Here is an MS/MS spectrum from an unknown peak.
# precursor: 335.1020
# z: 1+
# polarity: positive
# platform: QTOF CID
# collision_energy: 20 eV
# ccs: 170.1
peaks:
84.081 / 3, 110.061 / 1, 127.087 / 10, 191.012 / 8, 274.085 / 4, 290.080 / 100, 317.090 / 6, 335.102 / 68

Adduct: [M+H]+
Precursor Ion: C14H15F4N2O3+
Fragments: 317.090 C14H13F4N2O2+, 290.080 C13H12F4NO2+, 274.085 C13H12F4NO+, 191.012 C8H3F4O+, 127.087 C6H11N2O+
Neutral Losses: H2O (water) to 317.090; CH3NO (formamide (or NH3 + CO)) to 290.080
Formula: C14H14F4N2O3
Smiles: NC(=O)C1(O)CCCN(C(=O)c2cc(F)cc(C(F)(F)F)c2)C1
